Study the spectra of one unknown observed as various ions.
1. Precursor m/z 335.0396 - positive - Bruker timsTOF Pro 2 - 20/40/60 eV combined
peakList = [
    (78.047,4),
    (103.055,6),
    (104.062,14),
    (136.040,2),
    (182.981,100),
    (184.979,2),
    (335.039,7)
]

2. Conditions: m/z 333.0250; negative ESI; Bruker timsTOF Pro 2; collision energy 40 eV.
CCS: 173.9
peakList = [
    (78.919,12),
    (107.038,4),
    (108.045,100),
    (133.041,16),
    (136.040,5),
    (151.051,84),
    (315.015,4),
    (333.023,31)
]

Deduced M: 334.0323 from 335.0396 as [M+H]+, 334.0323 from 333.0250 as [M-H]-.
Formula	C15H15BrN2O2
Fragments	from the [M-H]- precursor, 151.051 C7H7N2O2-, 136.040 C7H6NO2-, 133.041 C7H5N2O-, 108.045 C6H6NO-, 78.919 Br-
Smiles	Cc1cc(=O)c(C(=O)NCc2ccc(Br)cc2C)c[nH]1
